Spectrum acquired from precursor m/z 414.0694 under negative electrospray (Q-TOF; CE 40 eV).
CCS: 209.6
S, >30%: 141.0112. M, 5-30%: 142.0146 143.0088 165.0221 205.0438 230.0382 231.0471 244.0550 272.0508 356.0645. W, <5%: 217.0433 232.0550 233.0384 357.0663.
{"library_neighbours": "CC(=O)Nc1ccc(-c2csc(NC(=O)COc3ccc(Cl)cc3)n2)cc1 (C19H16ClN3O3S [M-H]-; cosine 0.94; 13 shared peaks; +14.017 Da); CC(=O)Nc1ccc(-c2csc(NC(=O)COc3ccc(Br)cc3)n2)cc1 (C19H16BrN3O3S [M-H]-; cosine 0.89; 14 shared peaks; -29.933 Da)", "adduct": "[M-H]-", "formula": "C20H18ClN3O3S", "fragments": "356.0645 C18H15ClN3OS-; 244.0550 C12H10N3OS-; 141.0112 C7H6ClO-", "smiles": "CC(=O)Nc1ccc(-c2csc(NC(=O)COc3cc(C)ccc3Cl)n2)cc1"}
